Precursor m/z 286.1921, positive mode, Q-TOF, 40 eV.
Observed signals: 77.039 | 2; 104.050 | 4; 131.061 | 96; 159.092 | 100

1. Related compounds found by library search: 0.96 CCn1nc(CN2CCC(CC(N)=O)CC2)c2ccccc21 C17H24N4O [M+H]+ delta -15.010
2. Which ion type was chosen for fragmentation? [M+H]+
3. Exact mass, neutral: 285.1841
4. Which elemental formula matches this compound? C17H23N3O
5. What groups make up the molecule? tertiary amine; benzene ring; piperidine; pyrazole
6. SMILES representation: CCn1nc(CN2CCC3(CCO3)CC2)c2ccccc21
7. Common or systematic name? 7-[(1-ethyl-1H-indazol-3-yl)methyl]-1-oxa-7-azaspiro[3.5]nonane
